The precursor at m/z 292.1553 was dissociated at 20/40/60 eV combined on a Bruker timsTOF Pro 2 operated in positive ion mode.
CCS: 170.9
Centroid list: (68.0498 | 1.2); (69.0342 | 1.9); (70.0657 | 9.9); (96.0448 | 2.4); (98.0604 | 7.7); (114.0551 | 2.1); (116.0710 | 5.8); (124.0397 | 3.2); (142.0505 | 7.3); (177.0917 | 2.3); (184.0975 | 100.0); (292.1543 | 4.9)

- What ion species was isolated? [M+H]+
- Mass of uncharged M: 291.1471
- Label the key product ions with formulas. 184.0975 C9H14NO3+, 142.0505 C6H8NO3+, 116.0710 C5H10NO2+, 98.0604 C5H8NO+, 70.0657 C4H8N+
- Write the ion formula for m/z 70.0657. C4H8N+
- Identify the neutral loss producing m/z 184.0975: C7H8O
- What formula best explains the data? C16H21NO4
- Rings/DBs: 7
- Predicted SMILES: Cc1ccccc1OCCCC(=O)N1CCC(C(=O)O)C1
